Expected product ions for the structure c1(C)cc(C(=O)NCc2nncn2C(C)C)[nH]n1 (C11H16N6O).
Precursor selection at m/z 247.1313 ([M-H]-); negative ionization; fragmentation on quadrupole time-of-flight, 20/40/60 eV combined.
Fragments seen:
81.0442 | 11% C4H5N2-
124.0511 | 15% C5H6N3O-
205.0842 | 100% C8H9N6O-
247.1303 | 68% C11H15N6O-
